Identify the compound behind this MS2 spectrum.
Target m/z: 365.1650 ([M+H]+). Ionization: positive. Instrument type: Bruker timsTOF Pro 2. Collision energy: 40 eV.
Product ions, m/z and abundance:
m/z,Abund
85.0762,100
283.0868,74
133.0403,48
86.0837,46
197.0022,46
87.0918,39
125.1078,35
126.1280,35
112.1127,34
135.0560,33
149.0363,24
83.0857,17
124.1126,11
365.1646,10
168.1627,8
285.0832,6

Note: [M+H]+ assumed; M = 365.1650 - 1.0073 = 364.1577 Da.
10 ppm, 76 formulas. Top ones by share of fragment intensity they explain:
C10H24N10OS2 +0.3 ppm, 91%
C17H24N4O3S +2.2 ppm, 96%
C12H25ClN8OS +4.6 ppm, 91%
C11H25N8O2PS +5.1 ppm, 91%
Best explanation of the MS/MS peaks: C17H24N4O3S (+2.2 ppm, RDBE 8).
Can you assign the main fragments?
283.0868 C11H15N4O3S+, loss of C6H10
197.0022 C7H5N2O3S+, loss of C10H20N2
133.0403 C7H5N2O+, loss of C10H20N2O2S
125.1078 C7H13N2+, loss of C10H12N2O3S
87.0918 C4H11N2+, loss of C13H14N2O3S
86.0837 C4H10N2+, loss of C13H15N2O3S
85.0762 C4H9N2+, loss of C13H16N2O3S
Formula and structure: C17H24N4O3S; O=c1[nH]c2ccc(S(=O)(=O)N3CCN(C4CCCCC4)CC3)cc2[nH]1
